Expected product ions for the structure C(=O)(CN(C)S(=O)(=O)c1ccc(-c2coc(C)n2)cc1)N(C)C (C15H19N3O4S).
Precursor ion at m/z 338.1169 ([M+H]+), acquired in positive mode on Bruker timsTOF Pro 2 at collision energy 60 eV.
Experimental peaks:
major: m/z 89.040, 158.061 [C10H8NO+]
moderate: m/z 103.056, 116.050 [C8H6N+], 117.034, 130.066 [C9H8N+], 146.061 [C9H8NO+]
minor: m/z 143.037
CCS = 180.9
